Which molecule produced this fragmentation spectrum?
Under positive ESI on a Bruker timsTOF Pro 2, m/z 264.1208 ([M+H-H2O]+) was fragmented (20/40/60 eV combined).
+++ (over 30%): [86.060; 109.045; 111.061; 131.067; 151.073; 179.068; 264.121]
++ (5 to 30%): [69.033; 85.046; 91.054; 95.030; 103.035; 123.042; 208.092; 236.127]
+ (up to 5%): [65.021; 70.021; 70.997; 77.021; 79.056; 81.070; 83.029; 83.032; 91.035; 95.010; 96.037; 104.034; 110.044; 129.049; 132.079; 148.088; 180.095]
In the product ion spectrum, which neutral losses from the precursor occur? CO (carbon monoxide) to 236.127
Anyone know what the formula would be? C12H18F3NO3
Connectivity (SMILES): CC(CNC(=O)C1CCCCC1C(F)(F)F)C(=O)O
